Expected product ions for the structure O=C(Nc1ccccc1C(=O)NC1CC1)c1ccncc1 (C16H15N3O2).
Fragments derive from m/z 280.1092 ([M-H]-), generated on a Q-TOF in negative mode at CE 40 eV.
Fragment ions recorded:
strong (>30%): 78.035 [C5H4N-] 145.041 [C8H5N2O-] 169.078 [C11H9N2-] 222.068 [C13H8N3O-]
medium (5-30%): 118.030 [C7H4NO-] 167.061 [C11H7N2-] 195.057 [C12H7N2O-] 201.067 [C11H9N2O2-]
